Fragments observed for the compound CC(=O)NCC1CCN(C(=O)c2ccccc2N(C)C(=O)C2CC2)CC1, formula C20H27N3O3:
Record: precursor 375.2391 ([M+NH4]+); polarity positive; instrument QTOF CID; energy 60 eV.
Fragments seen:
69.0338: 0.28 = C4H5O+
86.0963: 0.27 = C5H12N+
106.0652: 0.26 = C7H8N+
133.0765: 0.26 = C8H9N2+
134.0600: 1.00 = C8H8NO+
146.0963: 0.33 = C10H12N+
174.0915: 0.22 = C11H12NO+
191.1191: 0.21 = C11H15N2O+
CCS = 188.8
